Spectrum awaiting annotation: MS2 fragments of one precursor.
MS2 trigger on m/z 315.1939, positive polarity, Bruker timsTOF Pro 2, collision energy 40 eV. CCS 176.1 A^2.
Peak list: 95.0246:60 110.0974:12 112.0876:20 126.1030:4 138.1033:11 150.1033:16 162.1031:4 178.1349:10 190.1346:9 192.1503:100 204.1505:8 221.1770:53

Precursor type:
[M+H]+
Give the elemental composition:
C16H22N6O
Give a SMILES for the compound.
c1(C(=O)N2CC(c3nc(C(C)C)n[nH]3)C(C3CC3)C2)cnc[nH]1
